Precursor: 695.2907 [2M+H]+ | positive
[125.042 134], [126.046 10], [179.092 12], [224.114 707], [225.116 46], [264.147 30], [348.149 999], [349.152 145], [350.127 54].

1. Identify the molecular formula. C16H21N5O2S
2. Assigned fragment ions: 348.149 C16H22N5O2S+, 224.114 C9H14N5O2+, 125.042 C7H9S+
3. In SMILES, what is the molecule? CCC(NC(=O)N1CCN(c2cnn(C)c2)C(=O)C1)c1cccs1
4. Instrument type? Bruker timsTOF Pro 2
5. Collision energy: 20 eV
6. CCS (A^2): 249.9
